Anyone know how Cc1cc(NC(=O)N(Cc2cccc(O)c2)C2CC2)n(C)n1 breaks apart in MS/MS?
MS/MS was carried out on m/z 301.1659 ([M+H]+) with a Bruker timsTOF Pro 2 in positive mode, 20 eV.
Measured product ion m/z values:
107.0494|11%, 138.0668|100%, 164.1075|29%, 301.1668|18%
CCS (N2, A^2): 175.6
